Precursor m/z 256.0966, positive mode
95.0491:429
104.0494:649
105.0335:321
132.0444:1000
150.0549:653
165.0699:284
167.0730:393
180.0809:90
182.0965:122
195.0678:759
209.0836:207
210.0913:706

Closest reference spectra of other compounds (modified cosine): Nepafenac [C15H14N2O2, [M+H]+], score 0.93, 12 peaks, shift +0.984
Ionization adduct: [M+H]+
Chemical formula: C15H13NO3
Rings/DBs: 10
Compound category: Benzophenones
What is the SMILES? Nc1c(CC(=O)O)cccc1C(=O)c1ccccc1
Assigned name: Amfenac
Instrument: Orbitrap ID-X
Energy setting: NCE 60
